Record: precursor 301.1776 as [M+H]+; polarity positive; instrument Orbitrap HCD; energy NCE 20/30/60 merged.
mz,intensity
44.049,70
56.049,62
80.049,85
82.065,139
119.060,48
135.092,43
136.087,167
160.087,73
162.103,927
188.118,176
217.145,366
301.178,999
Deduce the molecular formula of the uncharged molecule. C15H20N6O. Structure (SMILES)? Cc1nc(CN2CCN(c3ccc(C4CC4)nn3)CC2)no1.
